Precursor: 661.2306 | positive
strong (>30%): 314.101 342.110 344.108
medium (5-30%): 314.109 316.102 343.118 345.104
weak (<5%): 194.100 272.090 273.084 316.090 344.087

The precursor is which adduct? [2M+Na]+
Molecular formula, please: C15H18ClN5O
Structure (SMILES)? c1(C(CCC)NC(=O)C2CC2c2cccc(Cl)c2)nnn[nH]1
Instrument: Bruker timsTOF Pro 2
Which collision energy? 40 eV
CCS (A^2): 261.9
